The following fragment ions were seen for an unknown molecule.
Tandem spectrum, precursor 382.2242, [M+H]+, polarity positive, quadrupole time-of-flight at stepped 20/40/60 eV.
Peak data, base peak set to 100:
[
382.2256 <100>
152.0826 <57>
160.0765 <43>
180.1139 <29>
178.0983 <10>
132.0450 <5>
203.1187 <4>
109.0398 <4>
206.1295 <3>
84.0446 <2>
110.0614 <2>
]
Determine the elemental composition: C21H27N5O2. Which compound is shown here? 2-{3-[4-(4-ethoxy-6-methylpyrimidin-2-yl)piperazin-1-yl]propyl}-1,3-benzoxazole. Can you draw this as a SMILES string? CCOc1cc(C)nc(N2CCN(CCCc3nc4ccccc4o3)CC2)n1.
